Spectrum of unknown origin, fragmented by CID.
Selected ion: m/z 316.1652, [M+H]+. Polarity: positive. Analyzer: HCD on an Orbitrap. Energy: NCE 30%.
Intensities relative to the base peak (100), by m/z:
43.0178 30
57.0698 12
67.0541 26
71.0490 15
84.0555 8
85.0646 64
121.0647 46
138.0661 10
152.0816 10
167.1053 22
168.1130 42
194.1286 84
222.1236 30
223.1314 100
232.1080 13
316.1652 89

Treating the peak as [M+H]+ leaves a neutral of 316.1652 - 1.0073 = 315.1579 Da.
5 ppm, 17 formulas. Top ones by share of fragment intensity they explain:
C17H21N3O3 -1.2 ppm, 100%
C12H22ClN7O +1.5 ppm, 100%
C11H22N7O2P +2.1 ppm, 100%
C10H21N9OS -3.3 ppm, 100%
Tied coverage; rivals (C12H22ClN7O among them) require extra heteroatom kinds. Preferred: C17H21N3O3, -1.2 ppm, RDBE 9.
What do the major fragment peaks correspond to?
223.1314 C11H17N3O2+, loss of C6H5O
222.1236 C11H16N3O2+, loss of C6H6O
194.1286 C10H16N3O+, loss of C7H6O2
168.1130 C8H14N3O+, loss of C9H8O2
167.1053 C8H13N3O+, loss of C9H9O2
121.0647 C8H9O+, loss of C9H13N3O2
85.0646 C5H9O+, loss of C12H13N3O2
67.0541 C5H7+, loss of C12H15N3O3
43.0178 C2H3O+, loss of C15H19N3O2
All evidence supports C17H21N3O3 with the connectivity CC(Oc1ccccc1)C(=O)Nc1cnn(CC2CCCO2)c1.
